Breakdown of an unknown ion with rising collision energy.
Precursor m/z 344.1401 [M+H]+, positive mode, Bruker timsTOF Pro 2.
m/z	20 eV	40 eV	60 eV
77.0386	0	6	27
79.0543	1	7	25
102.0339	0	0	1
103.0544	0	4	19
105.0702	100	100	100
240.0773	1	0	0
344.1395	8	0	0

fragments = 105.0702 C8H9+; 103.0544 C8H7+; 79.0543 C6H7+; 77.0386 C6H5+
formula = C21H17N3O2
smiles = Cc1ccc(Cn2cccc(NC(=O)c3cccc(C#N)c3)c2=O)cc1
